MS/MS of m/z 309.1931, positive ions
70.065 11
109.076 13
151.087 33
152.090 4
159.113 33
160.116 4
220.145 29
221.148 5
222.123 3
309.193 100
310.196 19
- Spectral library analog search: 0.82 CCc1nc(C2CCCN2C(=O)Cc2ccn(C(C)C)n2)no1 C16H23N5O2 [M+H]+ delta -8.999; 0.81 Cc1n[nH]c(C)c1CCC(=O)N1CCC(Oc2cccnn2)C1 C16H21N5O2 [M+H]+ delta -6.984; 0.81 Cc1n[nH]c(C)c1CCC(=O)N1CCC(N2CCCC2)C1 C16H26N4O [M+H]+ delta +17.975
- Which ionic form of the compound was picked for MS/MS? [M+H]+
- What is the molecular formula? C15H24N4O3
- Putative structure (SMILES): Cc1c(CCC(=O)N2CCC(OC(=O)N(C)C)C2)cnn1C
- Compound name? 1-[3-(1,5-dimethyl-1H-pyrazol-4-yl)propanoyl]pyrrolidin-3-yl N,N-dimethylcarbamate
- Which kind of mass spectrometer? Bruker timsTOF Pro 2
- CE: 20 eV
- CCS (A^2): 170.1
